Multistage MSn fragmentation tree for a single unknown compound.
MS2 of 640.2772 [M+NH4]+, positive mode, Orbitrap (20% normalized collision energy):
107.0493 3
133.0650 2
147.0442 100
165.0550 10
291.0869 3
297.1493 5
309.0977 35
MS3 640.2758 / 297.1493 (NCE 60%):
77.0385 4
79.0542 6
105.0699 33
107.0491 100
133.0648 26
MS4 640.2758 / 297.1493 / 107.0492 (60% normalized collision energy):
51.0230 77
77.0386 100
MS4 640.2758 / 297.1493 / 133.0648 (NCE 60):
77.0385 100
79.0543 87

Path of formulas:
C34H42NO11+, minus C15H21NO8 gives C19H21O3+, minus C12H14O2 gives C7H7O+
C34H42NO11+, minus C15H21NO8 gives C19H21O3+, minus C10H12O2 gives C9H9O+
- Neutral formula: C34H38O11
- What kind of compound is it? Linear diarylheptanoids
- Output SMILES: O=C(CCc1ccc(O)cc1)CC(CCc1ccc(O)cc1)OC1OC(COC(=O)C=Cc2ccc(O)cc2)C(O)C(O)C1O
